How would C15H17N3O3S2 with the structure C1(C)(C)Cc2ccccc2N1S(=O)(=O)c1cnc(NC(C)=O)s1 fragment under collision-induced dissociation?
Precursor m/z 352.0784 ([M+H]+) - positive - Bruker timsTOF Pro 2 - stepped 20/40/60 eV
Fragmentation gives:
mz,intensity
101.017,456
130.066,295
131.074,750
132.081,574
143.028,61
146.097,678
164.979,318
206.990,167
230.076,86
246.107,187
310.068,451
352.079,999
Ion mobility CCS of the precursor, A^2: 179.8
